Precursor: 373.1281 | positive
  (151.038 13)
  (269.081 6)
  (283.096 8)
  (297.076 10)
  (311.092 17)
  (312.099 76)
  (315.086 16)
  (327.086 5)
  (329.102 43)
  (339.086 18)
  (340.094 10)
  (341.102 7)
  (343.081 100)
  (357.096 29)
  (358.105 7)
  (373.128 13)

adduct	[M+H]+
formula	C20H20O7
fragments	357.096 C19H17O7+, 343.081 C18H15O7+, 340.094 C19H16O6+, 339.086 C19H15O6+, 329.102 C18H17O6+, 315.086 C17H15O6+, 312.099 C18H16O5+, 311.092 C18H15O5+
class	Flavonoids / O-methylated flavonoids
smiles	COc1ccc(-c2cc(=O)c3c(OC)c(OC)c(OC)cc3o2)cc1OC
name	Sinensetin
main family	Rutaceae
instrument	Orbitrap ID-X
collision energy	NCE 45
